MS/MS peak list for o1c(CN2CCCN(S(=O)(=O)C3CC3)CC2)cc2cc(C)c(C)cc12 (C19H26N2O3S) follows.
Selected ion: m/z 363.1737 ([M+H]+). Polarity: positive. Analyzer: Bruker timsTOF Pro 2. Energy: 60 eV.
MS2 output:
+++ (>30%): 159.081 | ++ (5-30%): 91.055, 115.055, 116.062, 144.057 | + (<5%): 129.070, 131.086, 158.073
Ion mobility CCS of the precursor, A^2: 188.9
